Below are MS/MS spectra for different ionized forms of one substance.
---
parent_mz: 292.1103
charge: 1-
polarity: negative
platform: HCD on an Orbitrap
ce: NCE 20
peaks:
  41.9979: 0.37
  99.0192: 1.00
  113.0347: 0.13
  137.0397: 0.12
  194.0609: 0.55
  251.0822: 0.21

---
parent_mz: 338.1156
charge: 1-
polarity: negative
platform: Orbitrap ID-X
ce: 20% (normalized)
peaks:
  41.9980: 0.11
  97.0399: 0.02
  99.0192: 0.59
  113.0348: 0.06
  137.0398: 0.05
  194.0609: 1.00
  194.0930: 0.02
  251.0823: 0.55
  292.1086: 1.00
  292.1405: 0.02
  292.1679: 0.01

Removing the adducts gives 293.1176 from 292.1103 as [M-H]-, 293.1174 from 338.1156 as [M+HCOO]-.
{"formula": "C14H16FN3O3", "fragments": "from the [M-H]- precursor, 41.9979 CNO-", "smiles": "Cc1nocc1NC(=O)NCC(C)(O)c1ccc(F)cc1"}
